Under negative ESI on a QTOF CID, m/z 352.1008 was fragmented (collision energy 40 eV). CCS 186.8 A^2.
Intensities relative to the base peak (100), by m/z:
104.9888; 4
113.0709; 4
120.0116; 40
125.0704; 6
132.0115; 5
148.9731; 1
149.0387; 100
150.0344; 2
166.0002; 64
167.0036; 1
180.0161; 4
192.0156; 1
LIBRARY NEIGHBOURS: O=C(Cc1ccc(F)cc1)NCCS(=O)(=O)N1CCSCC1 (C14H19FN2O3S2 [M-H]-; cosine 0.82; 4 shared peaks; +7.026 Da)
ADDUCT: [M+HCOO]-
FORMULA: C11H21N3O3S2
PRECURSOR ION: C12H22N3O5S2-
FRAGMENTS: 166.0002 C4H8NO2S2-; 149.0387 C4H9N2O2S-; 120.0116 C3H6NO2S-
SMILES: C=C(C)CNC(=O)NCCS(=O)(=O)N1CCSCC1
